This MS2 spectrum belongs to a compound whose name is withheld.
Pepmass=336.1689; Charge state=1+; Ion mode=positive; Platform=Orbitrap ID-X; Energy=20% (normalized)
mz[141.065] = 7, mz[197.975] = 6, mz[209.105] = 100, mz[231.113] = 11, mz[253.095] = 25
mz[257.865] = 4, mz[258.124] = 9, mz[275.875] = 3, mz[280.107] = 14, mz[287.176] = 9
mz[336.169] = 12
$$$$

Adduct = [M+Na]+
Formula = C18H23N3O2
Groups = tertiary amine, nitrile, carbamate, benzene ring, piperazine, pyrrolidine
Smiles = CC(C)(C)OC(=O)N1CC2CC1C(C#N)N2Cc1ccccc1
